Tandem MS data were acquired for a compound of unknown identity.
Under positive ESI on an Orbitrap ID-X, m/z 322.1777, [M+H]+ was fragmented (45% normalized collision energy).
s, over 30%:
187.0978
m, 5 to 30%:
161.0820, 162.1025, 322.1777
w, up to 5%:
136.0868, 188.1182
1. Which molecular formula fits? C17H19N7
2. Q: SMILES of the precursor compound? c1nc2c(c(N3CCN(c4ncnc5[nH]ccc45)CC3)n1)CCC2
